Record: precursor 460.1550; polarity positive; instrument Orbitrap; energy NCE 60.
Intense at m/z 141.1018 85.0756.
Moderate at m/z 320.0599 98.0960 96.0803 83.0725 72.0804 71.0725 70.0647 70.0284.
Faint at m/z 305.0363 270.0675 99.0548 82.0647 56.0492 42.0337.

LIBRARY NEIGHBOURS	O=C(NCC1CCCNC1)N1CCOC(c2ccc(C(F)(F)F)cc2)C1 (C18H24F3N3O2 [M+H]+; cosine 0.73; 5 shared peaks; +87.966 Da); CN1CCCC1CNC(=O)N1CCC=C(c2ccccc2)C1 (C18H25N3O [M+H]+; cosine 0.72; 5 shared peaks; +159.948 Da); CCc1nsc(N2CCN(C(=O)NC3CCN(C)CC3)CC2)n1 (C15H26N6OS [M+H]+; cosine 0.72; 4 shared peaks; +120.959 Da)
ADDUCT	[M+H]+
NEUTRAL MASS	459.1473
FORMULA	C22H23ClFN5O3
SMILES	COc1cc2ncnc(Nc3cccc(Cl)c3F)c2cc1OC(=O)N1CCN(C)CC1C
